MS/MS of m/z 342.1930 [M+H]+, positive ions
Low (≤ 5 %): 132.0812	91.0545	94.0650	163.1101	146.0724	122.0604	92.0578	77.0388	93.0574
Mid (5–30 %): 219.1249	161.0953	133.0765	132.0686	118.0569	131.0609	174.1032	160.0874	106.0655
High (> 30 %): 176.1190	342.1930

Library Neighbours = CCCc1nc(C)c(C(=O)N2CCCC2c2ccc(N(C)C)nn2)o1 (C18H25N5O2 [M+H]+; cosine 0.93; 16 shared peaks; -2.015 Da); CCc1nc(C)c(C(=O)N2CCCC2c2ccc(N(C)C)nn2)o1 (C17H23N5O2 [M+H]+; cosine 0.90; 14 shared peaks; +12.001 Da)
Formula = C18H23N5O2
Smiles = Cc1nc(C2CC2)oc1C(=O)N1CCCC1c1ccc(N(C)C)nn1
Instrument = Bruker timsTOF Pro 2
Collision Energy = stepped 20/40/60 eV
Ccs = 188.0
